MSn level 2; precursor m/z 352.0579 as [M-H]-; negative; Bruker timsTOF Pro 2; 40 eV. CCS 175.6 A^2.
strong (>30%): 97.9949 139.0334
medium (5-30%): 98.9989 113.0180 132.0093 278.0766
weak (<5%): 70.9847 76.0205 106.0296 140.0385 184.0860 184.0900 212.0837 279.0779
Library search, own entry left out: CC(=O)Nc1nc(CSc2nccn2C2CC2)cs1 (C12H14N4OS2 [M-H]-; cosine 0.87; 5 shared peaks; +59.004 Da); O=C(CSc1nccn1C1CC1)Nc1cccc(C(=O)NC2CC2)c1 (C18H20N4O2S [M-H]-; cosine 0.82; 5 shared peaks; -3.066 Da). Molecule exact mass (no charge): 353.0646. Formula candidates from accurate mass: C15H13F2N3O3S (+1.7 ppm), C13H18F2NO4PS (-3.0 ppm), C7H18ClF2N7OS2 (-5.4 ppm), C13H17ClFNO7 (-7.3 ppm), C9H22Cl2FN5S2 (-7.3 ppm); 123 CHNOPSFCl formulas within 10 ppm. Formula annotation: C15H13F2N3O3S. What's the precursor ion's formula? C15H12F2N3O3S-. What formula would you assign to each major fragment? 139.0334 C6H7N2S-; 132.0093 C7H2NO2-; 113.0180 C4H5N2S-; 97.9949 C3H2N2S-. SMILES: O=C(CSc1nccn1C1CC1)Nc1ccc2c(c1)OC(F)(F)O2. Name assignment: 2-[(1-cyclopropyl-1H-imidazol-2-yl)sulfanyl]-N-(2,2-difluoro-1,3-dioxaindan-5-yl)acetamide.
